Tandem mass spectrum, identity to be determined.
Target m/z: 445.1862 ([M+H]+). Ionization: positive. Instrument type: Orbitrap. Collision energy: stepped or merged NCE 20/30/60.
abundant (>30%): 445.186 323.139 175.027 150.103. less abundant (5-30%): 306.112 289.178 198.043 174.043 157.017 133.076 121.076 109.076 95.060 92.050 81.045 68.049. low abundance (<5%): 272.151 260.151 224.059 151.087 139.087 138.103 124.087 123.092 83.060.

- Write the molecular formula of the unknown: C20H25ClN8O2
- Which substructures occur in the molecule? amide; pyrrolidine; pyrazole; aryl chloride
- Write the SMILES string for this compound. CCc1n[nH]c(C(=O)N2CC(NC(=O)CCc3cn[nH]c3)C(c3cnn(C)c3)C2)c1Cl
